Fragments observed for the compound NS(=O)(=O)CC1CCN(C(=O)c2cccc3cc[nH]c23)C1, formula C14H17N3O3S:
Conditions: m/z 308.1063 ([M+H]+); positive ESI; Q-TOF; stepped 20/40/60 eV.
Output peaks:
ProductMz    I
89.039       73
116.050      550
144.045      999
308.107      112
CCS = 164.9
